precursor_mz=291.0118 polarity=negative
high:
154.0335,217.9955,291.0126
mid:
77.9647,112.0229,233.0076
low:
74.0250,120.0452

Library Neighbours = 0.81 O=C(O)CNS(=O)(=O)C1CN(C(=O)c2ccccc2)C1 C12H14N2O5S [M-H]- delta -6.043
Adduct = [M-H]-
Candidate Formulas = C9H12N2O5S2 (+1.1 ppm), C11H11Cl2FN2O2 (+3.1 ppm), C9H4F4N4O3 (-9.9 ppm); 69 CHNOPSFCl formulas within 10 ppm
Formula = C9H12N2O5S2
Groups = carboxylic acid, amide, sulfonamide, thiophene
Smiles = CC(=O)NCc1ccc(S(=O)(=O)NCC(=O)O)s1
Instrument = Bruker timsTOF Pro 2
Collision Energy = stepped 20/40/60 eV
Ccs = 153.5
